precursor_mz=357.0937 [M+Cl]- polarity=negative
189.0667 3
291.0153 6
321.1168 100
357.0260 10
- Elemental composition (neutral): C15H16F2N4O2
- Neutral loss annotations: ClH (hydrogen chloride) to 321.1168
- Report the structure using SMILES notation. CNC(=O)c1ccc(C)c(NC(=O)c2cn(C)nc2C(F)F)c1
- Instrument: Orbitrap ID-X
- Which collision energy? NCE 20
